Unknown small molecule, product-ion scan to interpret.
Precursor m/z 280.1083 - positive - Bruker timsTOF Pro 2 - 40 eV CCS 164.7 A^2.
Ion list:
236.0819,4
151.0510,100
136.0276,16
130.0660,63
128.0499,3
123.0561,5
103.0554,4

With [M+H]+ as the ion type, we get M = 280.1083 - 1.0073 = 279.1010.
Against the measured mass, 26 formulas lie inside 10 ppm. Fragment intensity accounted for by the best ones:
C8H15ClFN7O -0.1 ppm, 96%
C7H15FN7O2P +0.5 ppm, 98%
C16H13N3O2 +0.9 ppm, 100%
C13H14FN3O3 -3.2 ppm, 98%
C11H14ClN7 +3.9 ppm, 98%
Note: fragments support C16H13N3O2 best. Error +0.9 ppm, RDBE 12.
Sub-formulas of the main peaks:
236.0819 C14H10N3O+, loss of C2H4O
151.0510 C7H7N2O2+, loss of C9H7N
136.0276 C6H4N2O2+, loss of C10H10N
130.0660 C9H8N+, loss of C7H6N2O2
123.0561 C6H7N2O+, loss of C10H7NO
Fragment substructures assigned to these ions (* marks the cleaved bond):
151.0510 *C(=O)Nc1cnccc1OC
136.0276 *Oc1ccncc1NC(*)=O
130.0660 *c1nccc2ccccc12
123.0561 *Nc1cnccc1OC
Best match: COc1ccncc1NC(=O)c1nccc2ccccc12 [C16H13N3O2]
